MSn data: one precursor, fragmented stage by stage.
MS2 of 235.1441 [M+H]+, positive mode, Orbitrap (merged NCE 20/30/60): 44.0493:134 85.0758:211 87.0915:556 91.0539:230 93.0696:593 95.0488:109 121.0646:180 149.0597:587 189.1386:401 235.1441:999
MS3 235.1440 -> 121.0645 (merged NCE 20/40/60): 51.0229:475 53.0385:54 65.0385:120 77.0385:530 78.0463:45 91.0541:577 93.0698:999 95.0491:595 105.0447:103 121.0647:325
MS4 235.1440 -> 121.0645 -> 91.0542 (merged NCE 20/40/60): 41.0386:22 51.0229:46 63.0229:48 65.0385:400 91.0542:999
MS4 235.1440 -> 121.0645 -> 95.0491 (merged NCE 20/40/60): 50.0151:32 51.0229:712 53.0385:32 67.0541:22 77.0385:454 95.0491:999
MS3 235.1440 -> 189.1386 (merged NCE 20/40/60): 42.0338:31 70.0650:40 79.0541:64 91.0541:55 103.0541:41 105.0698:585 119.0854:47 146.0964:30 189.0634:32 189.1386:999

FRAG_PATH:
C13H19N2O2+ -(C5H10N2O)-> C8H9O+ -(CH2O)-> C7H7+
C13H19N2O2+ -(C5H10N2O)-> C8H9O+ -(C2H2)-> C6H7O+
C13H19N2O2+ -(CH2O2)-> C12H17N2+
Question: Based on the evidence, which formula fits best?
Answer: C13H18N2O2
Question: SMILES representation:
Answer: c1(C(C(=O)O)N2CCNCC2)cccc(C)c1
